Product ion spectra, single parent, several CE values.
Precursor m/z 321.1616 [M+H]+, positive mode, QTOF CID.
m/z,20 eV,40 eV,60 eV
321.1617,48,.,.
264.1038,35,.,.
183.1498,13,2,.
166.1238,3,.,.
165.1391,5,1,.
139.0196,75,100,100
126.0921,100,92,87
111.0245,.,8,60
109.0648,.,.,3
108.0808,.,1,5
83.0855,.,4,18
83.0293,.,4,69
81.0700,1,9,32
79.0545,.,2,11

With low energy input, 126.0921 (C7H12NO+) is the prominent product ion; with high energy input, 139.0196 (C7H4FO2+) is.
FORMULA: C17H21FN2O3
SMILES: O=C(NC1CCCC(C(=O)NC2CC2)C1)c1cc(F)ccc1O
